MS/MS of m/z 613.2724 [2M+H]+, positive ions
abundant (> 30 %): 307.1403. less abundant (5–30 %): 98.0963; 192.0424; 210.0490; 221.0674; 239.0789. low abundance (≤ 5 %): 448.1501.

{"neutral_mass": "306.1328", "formula": "C14H18N4O4", "rdbe": "8", "groups": "carboxylic acid; amide; lactam; pyrazole", "smiles": "O=C(O)c1cc(NC(=O)C2CC(=O)N(C3CCCC3)C2)[nH]n1", "name": "5-(1-cyclopentyl-5-oxopyrrolidine-3-amido)-1H-pyrazole-3-carboxylic acid", "instrument": "Bruker timsTOF Pro 2", "collision_energy": "40 eV", "ccs": "247.2"}
